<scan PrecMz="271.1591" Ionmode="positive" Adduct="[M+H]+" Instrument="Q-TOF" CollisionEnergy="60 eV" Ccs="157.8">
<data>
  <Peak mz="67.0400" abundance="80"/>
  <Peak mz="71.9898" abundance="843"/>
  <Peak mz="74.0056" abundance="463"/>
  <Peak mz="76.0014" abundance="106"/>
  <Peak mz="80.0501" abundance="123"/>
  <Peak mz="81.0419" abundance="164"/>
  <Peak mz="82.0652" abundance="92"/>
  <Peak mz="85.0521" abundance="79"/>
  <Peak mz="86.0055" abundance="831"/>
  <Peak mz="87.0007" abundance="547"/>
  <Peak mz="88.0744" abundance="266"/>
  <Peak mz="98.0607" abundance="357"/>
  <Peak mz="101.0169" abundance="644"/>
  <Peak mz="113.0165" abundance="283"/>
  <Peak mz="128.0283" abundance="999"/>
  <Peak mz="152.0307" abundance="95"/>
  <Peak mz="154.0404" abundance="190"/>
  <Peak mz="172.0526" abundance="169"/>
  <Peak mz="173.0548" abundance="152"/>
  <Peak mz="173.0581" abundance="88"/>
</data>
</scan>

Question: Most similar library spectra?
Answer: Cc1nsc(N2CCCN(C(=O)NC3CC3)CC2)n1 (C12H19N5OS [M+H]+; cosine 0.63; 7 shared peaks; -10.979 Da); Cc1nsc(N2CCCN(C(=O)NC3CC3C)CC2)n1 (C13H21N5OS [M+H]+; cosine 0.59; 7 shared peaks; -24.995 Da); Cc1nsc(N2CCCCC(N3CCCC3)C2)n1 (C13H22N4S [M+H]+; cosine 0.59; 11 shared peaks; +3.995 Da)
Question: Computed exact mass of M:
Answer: 270.1514
Question: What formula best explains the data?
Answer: C12H22N4OS
Question: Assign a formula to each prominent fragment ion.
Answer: 128.0283 C4H6N3S+; 113.0165 C4H5N2S+; 101.0169 C3H5N2S+; 98.0607 C5H8NO+; 87.0007 C2H3N2S+
Question: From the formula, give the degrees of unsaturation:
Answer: 4
Question: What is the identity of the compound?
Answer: 3-methyl-N-{[4-(2-methylpropyl)morpholin-2-yl]methyl}-1,2,4-thiadiazol-5-amine
Question: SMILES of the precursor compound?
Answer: Cc1nsc(NCC2CN(CC(C)C)CCO2)n1
